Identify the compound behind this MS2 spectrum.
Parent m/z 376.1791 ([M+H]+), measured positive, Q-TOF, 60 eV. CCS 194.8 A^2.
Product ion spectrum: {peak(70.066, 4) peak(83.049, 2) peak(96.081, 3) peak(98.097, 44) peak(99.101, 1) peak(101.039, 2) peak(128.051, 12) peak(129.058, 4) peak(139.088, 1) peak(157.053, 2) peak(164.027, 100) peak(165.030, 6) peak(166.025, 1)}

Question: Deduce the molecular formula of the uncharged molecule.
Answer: C20H26ClN3O2
Question: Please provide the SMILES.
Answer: O=C(Cc1c[nH]c2cc(Cl)ccc12)NC1CCN(CC2CCOC2)CC1
Question: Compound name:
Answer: 2-(6-chloro-1H-indol-3-yl)-N-{1-[(oxolan-3-yl)methyl]piperidin-4-yl}acetamide
